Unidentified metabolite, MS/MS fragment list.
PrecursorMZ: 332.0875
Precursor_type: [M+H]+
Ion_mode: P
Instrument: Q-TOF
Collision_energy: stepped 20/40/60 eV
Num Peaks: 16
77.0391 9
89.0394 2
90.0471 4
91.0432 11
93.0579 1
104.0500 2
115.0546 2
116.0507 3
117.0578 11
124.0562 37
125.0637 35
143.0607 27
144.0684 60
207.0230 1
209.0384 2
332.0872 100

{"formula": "C16H14FN3O2S", "smiles": "CN(c1ccccc1F)S(=O)(=O)c1cnn(-c2ccccc2)c1", "name": "N-(2-fluorophenyl)-N-methyl-1-phenyl-1H-pyrazole-4-sulfonamide"}
